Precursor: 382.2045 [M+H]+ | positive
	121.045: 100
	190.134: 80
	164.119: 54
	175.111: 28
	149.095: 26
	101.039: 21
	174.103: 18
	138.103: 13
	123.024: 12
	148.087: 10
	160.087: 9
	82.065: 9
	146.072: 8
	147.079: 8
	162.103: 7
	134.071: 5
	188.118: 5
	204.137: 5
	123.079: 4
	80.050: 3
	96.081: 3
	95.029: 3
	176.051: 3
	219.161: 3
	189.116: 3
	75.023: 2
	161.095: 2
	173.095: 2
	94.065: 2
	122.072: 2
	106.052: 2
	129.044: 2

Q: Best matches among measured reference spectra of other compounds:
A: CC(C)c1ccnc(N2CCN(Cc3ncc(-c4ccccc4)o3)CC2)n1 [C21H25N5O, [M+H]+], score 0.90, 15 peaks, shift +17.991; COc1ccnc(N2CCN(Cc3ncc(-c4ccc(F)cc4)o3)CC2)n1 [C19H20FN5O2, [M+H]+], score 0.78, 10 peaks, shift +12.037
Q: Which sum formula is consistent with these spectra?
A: C21H24FN5O
Q: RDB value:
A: 12
Q: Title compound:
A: 2-(4-{[5-(4-fluorophenyl)-1,3-oxazol-2-yl]methyl}piperazin-1-yl)-4-(propan-2-yl)pyrimidine
Q: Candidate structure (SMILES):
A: CC(C)c1ccnc(N2CCN(Cc3ncc(-c4ccc(F)cc4)o3)CC2)n1
Q: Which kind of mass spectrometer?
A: Bruker timsTOF Pro 2
Q: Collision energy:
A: 60 eV
Q: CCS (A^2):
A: 204.3
